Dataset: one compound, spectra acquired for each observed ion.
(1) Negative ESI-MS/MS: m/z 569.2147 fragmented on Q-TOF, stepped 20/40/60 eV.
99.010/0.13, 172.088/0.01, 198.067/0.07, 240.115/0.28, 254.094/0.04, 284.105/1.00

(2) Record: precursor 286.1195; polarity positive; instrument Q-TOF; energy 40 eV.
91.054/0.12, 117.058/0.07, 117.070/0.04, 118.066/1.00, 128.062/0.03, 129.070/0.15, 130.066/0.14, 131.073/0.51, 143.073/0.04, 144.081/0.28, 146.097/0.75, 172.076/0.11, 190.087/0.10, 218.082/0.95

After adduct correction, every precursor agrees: 285.1110 from 569.2147 as [2M-H]-; 285.1122 from 286.1195 as [M+H]+.
Q: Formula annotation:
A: C15H15N3O3
Q: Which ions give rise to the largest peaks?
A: from the [M+H]+ precursor, 218.082 C12H12NO3+; 146.097 C10H12N+; 144.081 C10H10N+; 131.073 C9H9N+; 118.066 C8H8N+
Q: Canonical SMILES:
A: O=C(O)C1CC(=O)N(c2cccc(Cn3cccn3)c2)C1
